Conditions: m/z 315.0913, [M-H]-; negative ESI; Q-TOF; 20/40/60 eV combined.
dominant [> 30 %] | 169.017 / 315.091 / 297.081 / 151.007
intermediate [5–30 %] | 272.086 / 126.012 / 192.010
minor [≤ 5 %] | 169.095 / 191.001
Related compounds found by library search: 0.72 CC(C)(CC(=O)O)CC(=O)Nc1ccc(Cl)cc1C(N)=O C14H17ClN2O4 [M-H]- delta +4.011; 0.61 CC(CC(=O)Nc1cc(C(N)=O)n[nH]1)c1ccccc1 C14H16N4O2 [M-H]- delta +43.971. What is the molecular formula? C17H17ClN2O2. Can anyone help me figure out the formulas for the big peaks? 297.081 C17H14ClN2O-; 272.086 C16H15ClNO-; 169.017 C7H6ClN2O-; 151.007 C7H4ClN2-; 126.012 C6H5ClN-. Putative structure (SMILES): Cc1ccc(CCC(=O)Nc2ccc(Cl)cc2C(N)=O)cc1.
